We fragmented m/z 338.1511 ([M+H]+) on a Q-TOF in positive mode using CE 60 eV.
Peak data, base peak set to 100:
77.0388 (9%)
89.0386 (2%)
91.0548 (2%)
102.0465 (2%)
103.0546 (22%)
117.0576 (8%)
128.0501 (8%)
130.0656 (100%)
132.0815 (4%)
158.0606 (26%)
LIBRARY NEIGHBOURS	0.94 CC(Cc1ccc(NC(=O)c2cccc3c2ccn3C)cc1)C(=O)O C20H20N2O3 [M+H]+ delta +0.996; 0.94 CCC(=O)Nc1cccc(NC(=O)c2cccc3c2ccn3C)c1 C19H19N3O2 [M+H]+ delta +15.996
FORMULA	C19H19N3O3
DIAGNOSTIC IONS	91.0548 = benzyl/tropylium; 77.0388 = phenyl
GROUPS	amide; methoxy; carbamate; benzene ring; indole
SMILES	COC(=O)NCc1ccc(NC(=O)c2cccc3c2ccn3C)cc1
